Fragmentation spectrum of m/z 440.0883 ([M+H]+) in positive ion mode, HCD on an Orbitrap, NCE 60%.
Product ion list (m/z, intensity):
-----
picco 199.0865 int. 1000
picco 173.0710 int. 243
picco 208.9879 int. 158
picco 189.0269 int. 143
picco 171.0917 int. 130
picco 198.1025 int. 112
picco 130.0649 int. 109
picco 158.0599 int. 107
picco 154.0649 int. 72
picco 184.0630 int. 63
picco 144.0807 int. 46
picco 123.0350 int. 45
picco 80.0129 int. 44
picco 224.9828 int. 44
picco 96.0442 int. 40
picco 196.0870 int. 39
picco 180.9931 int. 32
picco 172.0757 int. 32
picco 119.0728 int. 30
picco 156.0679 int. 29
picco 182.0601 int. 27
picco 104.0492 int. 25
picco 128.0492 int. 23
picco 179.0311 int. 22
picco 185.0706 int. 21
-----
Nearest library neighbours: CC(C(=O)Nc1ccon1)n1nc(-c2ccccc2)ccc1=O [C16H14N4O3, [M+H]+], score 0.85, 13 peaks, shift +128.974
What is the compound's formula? C19H16F3N3O4S
Elucidated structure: O=c1ccc(-c2ccccc2)nn1CCNS(=O)(=O)c1ccc(OC(F)(F)F)cc1
